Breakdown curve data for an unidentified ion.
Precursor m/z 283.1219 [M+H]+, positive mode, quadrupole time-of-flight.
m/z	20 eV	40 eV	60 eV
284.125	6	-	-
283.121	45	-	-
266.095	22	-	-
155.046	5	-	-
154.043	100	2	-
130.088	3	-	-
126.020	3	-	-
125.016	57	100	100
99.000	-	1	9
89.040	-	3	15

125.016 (C7H6Cl+) becomes the base peak at high energy, while 154.043 (C8H9ClN+) holds that role at low energy.
{"formula": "C14H19ClN2O2", "smiles": "C1(CNCc2ccc(Cl)cc2)(C(N)=O)CCOCC1"}
